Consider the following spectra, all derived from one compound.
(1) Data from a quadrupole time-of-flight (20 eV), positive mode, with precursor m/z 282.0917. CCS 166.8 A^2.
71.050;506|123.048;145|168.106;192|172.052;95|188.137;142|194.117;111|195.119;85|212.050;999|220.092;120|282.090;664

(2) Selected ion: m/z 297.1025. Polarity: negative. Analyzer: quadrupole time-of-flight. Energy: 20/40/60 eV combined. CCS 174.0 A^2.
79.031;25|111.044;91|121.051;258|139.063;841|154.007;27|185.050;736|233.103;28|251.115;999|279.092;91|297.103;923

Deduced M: 298.1110 from 282.0917 as [M+H-NH3]+, 298.1098 from 297.1025 as [M-H]-.
What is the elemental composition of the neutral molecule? C12H18N4O3S. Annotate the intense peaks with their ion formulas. from the [M+H-NH3]+ precursor, 220.092 C11H14N3S+, 212.050 C8H10N3O2S+, 71.050 C4H7O+. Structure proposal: CSc1nn(C)c(NC(=O)CC2CCCO2)c1C(N)=O. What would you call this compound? 1-methyl-3-(methylsulfanyl)-5-[2-(oxolan-2-yl)acetamido]-1H-pyrazole-4-carboxamide.
